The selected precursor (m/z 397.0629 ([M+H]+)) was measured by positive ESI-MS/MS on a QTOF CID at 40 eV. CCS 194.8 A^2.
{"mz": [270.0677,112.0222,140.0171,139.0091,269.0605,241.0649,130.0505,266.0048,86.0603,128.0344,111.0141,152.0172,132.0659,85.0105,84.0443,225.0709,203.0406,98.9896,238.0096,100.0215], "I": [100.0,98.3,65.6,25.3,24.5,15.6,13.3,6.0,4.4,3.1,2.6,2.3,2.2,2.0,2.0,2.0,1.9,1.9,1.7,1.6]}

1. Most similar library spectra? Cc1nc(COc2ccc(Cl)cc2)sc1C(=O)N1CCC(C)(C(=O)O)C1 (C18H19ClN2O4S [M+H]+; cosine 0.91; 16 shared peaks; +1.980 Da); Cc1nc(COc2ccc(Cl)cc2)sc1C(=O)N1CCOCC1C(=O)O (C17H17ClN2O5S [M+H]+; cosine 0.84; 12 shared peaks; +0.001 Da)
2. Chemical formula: C17H17ClN2O5S
3. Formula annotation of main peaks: 266.0048 C12H9ClNO2S+; 241.0649 C10H13N2O3S+; 140.0171 C6H6NOS+; 130.0505 C5H8NO3+; 112.0222 C5H6NS+
4. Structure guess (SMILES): Cc1nc(COc2ccc(Cl)cc2)sc1C(=O)N1CCOC(C(=O)O)C1
